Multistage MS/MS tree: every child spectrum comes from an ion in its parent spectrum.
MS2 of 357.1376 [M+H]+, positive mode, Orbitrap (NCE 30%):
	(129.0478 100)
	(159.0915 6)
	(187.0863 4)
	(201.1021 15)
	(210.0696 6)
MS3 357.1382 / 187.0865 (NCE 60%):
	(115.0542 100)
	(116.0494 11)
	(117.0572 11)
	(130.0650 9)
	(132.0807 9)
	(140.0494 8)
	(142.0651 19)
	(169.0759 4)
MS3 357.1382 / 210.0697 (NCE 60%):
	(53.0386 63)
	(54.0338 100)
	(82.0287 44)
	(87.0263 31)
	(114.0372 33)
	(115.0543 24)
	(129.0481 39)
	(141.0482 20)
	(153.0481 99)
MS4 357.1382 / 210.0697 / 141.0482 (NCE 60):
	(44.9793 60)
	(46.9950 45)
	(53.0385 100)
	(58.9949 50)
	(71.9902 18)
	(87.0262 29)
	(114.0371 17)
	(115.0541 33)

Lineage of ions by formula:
C18H21N4O2S+, minus C7H10N2OS gives C11H11N2O+
C18H21N4O2S+, minus C9H9NO gives C9H12N3OS+, minus C3H3NO gives C6H9N2S+
Elemental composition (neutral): C18H20N4O2S
Resolved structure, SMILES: CC(=O)NC(Cc1c[nH]c2ccccc12)C(=O)Nc1nc(C)c(C)s1
